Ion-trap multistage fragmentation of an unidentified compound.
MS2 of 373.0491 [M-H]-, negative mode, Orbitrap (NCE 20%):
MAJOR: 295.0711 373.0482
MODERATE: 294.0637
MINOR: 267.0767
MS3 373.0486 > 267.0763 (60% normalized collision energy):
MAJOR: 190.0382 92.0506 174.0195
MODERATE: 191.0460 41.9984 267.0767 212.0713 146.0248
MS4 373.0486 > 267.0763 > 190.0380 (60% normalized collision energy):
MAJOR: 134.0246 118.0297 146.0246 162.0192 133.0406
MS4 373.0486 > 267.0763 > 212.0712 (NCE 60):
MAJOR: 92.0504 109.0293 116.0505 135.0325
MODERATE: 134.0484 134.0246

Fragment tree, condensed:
C17H13N2O6S- -(C2H2O3S)-> C15H11N2O3- -(C6H5)-> C9H6N2O3-
C17H13N2O6S- -(C2H2O3S)-> C15H11N2O3- -(C2HNO)-> C13H10NO2-
State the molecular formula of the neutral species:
C17H14N2O6S
Substance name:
Iguratimod
Output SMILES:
CS(=O)(=O)Nc1cc2occ(NC=O)c(=O)c2cc1Oc1ccccc1
